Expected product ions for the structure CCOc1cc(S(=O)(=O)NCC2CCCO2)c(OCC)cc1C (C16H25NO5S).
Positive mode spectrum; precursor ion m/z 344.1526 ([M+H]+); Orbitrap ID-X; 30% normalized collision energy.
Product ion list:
# M/Z,Int.
84.080,0.27
151.075,0.54
171.011,0.10
179.107,0.13
180.115,1.00
199.042,0.19
213.077,0.09
344.150,0.14
